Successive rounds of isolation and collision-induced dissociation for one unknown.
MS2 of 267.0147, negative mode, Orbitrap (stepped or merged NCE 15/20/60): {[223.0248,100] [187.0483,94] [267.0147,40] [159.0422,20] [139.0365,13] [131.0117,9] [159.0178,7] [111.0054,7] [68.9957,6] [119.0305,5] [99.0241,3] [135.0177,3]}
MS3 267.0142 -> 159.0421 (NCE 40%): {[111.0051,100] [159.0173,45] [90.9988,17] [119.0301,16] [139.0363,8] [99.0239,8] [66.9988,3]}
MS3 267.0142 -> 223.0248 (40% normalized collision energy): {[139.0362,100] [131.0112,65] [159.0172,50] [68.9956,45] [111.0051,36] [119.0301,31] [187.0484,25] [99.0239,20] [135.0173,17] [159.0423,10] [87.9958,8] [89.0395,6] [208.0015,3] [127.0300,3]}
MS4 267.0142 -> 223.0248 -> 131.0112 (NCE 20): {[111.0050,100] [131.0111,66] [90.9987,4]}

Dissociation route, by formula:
C9H7ClF3N2O2- -(CO2)-> C8H7ClF3N2-
Adduct	[M-H]-
Formula	C9H8ClF3N2O2
Smiles	O=C(O)Cn1nc(C(F)(F)F)c(Cl)c1C1CC1
